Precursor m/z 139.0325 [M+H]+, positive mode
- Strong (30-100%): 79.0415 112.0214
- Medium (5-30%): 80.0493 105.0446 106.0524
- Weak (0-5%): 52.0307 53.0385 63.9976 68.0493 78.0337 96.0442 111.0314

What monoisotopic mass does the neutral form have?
138.0252
Possible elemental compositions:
C6H6N2S (+0.4 ppm), C5H8ClFO (+3.3 ppm), C4H8FO2P (+4.6 ppm)
Anyone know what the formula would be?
C6H6N2S
Note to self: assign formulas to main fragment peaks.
80.0493 C5H6N+, 79.0415 C5H5N+
Chemical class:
Organoheterocyclic compounds > Pyridines and derivatives
Annotation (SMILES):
c1cc(C(N)=S)ccn1
Common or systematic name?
Thioisonicotinamide
Instrument:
Orbitrap ID-X
Collision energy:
60% (normalized)
